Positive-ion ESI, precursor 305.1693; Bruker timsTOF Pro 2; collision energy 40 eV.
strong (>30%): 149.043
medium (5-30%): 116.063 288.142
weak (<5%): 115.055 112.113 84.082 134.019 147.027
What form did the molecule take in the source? [M+H]+
Which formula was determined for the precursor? C17H25N2OS+
Key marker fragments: 84.082 = tetrahydropyridinium (piperidine type)
Proposed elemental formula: C17H24N2OS
What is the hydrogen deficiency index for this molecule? 7
Functional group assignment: amide; primary amine; thioether; benzene ring; piperidine
Candidate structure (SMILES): NCCC1CCCCN1C(=O)C1CCSc2ccccc21
What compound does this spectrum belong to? 2-[1-(3,4-dihydro-2H-1-benzothiopyran-4-carbonyl)piperidin-2-yl]ethan-1-amine
